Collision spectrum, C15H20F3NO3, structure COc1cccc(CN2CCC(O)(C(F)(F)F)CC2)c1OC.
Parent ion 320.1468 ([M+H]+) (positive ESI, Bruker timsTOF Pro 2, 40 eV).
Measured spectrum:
mz = [91.055, 121.065, 123.081, 135.045, 136.052, 151.076]
rel = [10, 2, 2, 10, 100, 7]
